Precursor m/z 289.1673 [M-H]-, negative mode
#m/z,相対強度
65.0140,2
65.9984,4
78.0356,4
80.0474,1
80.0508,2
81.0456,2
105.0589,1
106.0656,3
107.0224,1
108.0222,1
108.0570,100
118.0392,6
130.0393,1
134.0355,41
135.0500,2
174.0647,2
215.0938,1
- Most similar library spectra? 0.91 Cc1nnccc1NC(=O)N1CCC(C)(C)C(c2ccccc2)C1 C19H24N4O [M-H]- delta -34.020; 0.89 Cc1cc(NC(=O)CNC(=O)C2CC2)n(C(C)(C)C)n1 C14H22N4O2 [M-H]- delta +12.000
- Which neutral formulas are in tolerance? C15H22N4O2 (+1.0 ppm), C10H23ClN8 (+4.0 ppm), C10H22F4N4O (+5.5 ppm), C13H21F3N4 (+9.5 ppm); 11 CHNOPSFCl formulas within 10 ppm
- What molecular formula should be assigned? C15H22N4O2
- Substructures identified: urea, pyrrolidine
- Write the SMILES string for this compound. CCOC1CC2(CCN(C(=O)Nc3ccnnc3C)C2)C1
- Which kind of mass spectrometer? Bruker timsTOF Pro 2
- Energy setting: 60 eV
- CCS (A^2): 179.8
